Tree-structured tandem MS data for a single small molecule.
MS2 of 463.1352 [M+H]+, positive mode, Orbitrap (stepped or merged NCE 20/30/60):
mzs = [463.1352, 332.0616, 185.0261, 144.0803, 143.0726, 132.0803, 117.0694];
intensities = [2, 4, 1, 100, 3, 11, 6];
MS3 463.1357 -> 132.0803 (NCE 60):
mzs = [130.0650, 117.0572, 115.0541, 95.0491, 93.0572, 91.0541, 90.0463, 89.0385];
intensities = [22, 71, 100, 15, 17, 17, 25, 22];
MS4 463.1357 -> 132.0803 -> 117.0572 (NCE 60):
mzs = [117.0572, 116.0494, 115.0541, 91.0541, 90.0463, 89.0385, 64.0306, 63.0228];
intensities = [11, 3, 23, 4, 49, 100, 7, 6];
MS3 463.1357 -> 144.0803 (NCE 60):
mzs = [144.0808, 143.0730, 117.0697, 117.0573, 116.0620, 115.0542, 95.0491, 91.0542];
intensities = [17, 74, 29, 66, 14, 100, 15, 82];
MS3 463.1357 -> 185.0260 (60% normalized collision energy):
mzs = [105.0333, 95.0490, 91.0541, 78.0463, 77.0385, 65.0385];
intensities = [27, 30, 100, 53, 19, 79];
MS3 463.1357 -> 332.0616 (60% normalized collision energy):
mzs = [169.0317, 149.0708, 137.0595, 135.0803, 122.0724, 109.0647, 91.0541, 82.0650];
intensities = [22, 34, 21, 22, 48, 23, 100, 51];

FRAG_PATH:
C22H27N2O5S2+ -(C13H17NO5S2)-> C9H10N+ -(CH3)-> C8H7N+
C22H27N2O5S2+ -(C12H17NO5S2)-> C10H10N+
C22H27N2O5S2+ -(C14H18N2O2S)-> C8H9O3S+
C22H27N2O5S2+ -(C9H9N)-> C13H18NO5S2+
What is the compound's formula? C22H26N2O5S2. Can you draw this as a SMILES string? c1cc(OC)c(C)cc1S(=O)(=O)C1CS(=O)(=O)CC1NCCc1c[nH]c2ccccc12.
